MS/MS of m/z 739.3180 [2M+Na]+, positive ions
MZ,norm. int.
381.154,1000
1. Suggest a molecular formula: C18H22N4O4
2. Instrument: Bruker timsTOF Pro 2
3. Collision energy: 40 eV
4. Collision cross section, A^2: 256.0
